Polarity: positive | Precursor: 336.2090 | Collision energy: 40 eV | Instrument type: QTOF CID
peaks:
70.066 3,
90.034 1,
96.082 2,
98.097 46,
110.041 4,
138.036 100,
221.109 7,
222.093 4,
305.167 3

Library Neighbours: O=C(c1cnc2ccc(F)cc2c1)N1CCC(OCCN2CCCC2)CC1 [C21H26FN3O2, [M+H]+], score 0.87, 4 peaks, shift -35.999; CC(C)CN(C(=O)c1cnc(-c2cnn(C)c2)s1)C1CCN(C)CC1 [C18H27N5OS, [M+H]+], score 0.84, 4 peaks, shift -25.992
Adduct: [M+H]+
Candidate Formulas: C11H26FN9S (+0.4 ppm), C15H27F2N3O3 (-1.0 ppm), C18H26FN3O2 (+2.4 ppm), C21H25N3O (+5.9 ppm), C15H30FN3O2S (-7.6 ppm); 22 CHNOPSFCl formulas within 10 ppm
Formula: C18H26FN3O2
Smiles: CC(C)CC(=O)Nc1ccc(C(=O)NC2CCCN(C)C2)cc1F
